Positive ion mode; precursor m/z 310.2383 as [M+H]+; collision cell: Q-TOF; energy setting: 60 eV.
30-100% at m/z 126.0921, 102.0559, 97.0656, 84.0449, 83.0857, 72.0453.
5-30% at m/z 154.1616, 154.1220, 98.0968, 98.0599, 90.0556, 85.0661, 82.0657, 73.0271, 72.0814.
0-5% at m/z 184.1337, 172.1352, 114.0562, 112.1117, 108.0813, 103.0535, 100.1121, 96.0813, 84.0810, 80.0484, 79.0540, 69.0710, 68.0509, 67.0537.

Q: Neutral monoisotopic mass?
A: 309.2304
Q: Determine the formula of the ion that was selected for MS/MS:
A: C18H32NO3+
Q: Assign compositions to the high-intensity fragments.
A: 126.0921 C7H12NO+; 97.0656 C6H9O+; 83.0857 C6H11+
Q: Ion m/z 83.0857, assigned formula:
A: C6H11+
Q: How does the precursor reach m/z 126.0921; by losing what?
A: C11H20O2
Q: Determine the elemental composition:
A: C18H31NO3
Q: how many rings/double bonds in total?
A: 4
Q: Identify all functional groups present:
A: amide
Q: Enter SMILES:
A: O=C(CCOC1CCOCC1)N(CC1CC1)C1CCCCC1
